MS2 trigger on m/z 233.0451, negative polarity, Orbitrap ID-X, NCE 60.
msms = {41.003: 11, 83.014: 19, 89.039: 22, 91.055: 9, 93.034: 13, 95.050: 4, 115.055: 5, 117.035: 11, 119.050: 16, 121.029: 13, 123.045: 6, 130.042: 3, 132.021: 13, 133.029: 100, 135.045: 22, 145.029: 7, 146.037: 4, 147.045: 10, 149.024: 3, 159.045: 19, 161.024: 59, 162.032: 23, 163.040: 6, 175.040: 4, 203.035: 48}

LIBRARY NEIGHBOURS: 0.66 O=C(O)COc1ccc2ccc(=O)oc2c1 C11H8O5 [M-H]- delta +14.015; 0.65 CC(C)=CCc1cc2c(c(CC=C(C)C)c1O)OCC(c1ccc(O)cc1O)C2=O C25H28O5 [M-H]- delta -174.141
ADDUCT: [M-H]-
CANDIDATE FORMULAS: C12H10O5 (-1.9 ppm), C8H6F4N4 (-2.1 ppm), C6H11N4O4P (+2.5 ppm), C5H13ClF2N4S (+2.7 ppm), C13H11FOS (+3.9 ppm); 8 CHNOPSFCl formulas within 5 ppm
FORMULA: C12H10O5
PRECURSOR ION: C12H9O5-
FRAGMENTS: 203.035 C11H7O4-, 162.032 C9H6O3-, 161.024 C9H5O3-, 135.045 C8H7O2-, 133.029 C8H5O2-
NEUTRAL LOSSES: CH2O (formaldehyde) to 203.035
CLASS: Hydroxycoumarins
SMILES: CC(=O)c1cc2c(CO)cc(O)cc2oc1=O
NAME: Armillarisin A
